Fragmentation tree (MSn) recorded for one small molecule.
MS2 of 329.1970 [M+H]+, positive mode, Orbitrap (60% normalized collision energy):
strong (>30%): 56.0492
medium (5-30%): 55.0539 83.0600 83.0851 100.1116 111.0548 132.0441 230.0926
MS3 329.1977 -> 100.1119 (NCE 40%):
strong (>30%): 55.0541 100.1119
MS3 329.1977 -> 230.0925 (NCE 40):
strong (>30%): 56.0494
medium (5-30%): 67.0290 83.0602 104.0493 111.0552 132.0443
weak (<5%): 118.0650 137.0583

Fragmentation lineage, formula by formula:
C18H25N4O2+ -(C12H11N3O2)-> C6H14N+
C18H25N4O2+ -(C6H13N)-> C12H12N3O2+
Which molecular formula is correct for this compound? C18H24N4O2
Identity: N-(1,5-dimethyl-3-oxo-2-phenyl-2,3-dihydro-1H-pyrazol-4-yl)-4-methyl-1-piperidinecarboxamide
Write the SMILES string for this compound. C1CC(C)CCN1C(=O)Nc1c(C)n(C)n(-c2ccccc2)c1=O
